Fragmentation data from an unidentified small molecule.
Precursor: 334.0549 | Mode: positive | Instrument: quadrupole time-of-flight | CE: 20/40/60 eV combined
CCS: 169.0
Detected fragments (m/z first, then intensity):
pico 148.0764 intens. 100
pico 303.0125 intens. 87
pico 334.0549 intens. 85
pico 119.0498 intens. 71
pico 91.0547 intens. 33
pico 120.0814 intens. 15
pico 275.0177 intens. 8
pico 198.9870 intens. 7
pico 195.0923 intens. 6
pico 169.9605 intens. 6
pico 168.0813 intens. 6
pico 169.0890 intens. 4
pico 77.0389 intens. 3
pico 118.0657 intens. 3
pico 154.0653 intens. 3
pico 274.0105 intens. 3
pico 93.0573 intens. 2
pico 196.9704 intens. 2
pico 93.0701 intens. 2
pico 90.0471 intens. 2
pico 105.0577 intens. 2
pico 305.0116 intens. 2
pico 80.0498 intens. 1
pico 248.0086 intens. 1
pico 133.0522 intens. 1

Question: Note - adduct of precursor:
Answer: [M+H]+
Question: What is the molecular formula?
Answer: C15H16BrN3O
Question: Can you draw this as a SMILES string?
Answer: CNC(=O)c1cccc(CNc2ncc(C)cc2Br)c1
